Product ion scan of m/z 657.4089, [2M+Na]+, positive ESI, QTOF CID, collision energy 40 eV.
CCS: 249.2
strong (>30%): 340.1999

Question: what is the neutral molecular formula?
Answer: C18H27N3O2
Question: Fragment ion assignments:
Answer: 340.1999 C18H27N3NaO2+
